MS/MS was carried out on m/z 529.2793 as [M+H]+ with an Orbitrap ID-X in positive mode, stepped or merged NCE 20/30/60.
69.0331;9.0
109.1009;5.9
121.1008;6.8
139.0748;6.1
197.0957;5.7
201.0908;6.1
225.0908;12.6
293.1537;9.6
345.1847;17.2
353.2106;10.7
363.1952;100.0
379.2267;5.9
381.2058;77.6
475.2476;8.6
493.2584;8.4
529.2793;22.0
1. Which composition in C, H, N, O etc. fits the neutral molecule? C30H40O8
2. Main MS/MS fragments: 381.2058 C24H29O4+; 363.1952 C24H27O3+; 353.2106 C23H29O3+; 345.1847 C24H25O2+; 225.0908 C15H13O2+
3. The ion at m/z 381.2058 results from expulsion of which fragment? C6H12O4
4. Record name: Deacetyl ganoderic acid F
5. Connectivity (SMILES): CC(CC(=O)CC(C)C1CC(=O)C2(C)C3=C(C(=O)C(O)C12C)C1(C)CCC(=O)C(C)(C)C1CC3=O)C(=O)O
